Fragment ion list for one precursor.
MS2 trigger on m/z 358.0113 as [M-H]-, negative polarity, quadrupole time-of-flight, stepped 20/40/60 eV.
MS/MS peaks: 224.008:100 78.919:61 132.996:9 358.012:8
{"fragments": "224.008 C10H11BrN-, 132.996 C4H5O3S-, 78.919 Br-", "diagnostic_ions": "78.919 = bromide", "formula": "C14H18BrNO3S", "smiles": "Cc1c(Br)ccc2c1N(C(=O)C(C)S(C)(=O)=O)CCC2"}
